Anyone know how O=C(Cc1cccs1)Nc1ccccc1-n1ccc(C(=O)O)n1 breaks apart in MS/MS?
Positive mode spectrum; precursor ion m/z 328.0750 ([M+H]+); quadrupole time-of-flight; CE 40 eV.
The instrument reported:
[204.0771,3] = C10H10N3O2+, [186.0668,100] = C10H8N3O+, [158.0718,21] = C9H8N3+, [157.0639,6], [143.0607,5] = C9H7N2+, [141.0453,5] = C9H5N2+, [133.0772,2], [131.0611,22], [125.0060,3] = C6H5OS+, [119.0609,3], [97.0112,59] = C5H5S+
CCS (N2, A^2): 170.7
